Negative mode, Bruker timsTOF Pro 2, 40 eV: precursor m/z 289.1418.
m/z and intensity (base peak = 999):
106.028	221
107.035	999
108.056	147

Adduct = [M-H]-
Neutral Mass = 290.1491
Formula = C13H18N6O2
Smiles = CN(C)C(=O)N1CCC(c2nc(-c3ncc[nH]3)no2)CC1
